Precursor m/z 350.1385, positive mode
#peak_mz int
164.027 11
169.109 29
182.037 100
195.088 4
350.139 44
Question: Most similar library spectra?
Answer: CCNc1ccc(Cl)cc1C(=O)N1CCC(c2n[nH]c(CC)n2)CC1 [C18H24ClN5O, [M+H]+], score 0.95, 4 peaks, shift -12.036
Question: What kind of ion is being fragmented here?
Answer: [M+H]+
Question: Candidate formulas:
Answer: C16H20ClN5O2 (+1.9 ppm), C11H17F6N5O (-7.2 ppm), C19H16FN5O (-7.6 ppm); 71 CHNOPSFCl formulas within 10 ppm
Question: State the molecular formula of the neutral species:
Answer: C16H20ClN5O2
Question: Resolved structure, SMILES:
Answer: CCNc1ccc(Cl)cc1C(=O)N1CCOC(c2nc(C)n[nH]2)C1
Question: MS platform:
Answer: Bruker timsTOF Pro 2
Question: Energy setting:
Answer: 20 eV
Question: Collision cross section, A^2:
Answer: 177.1
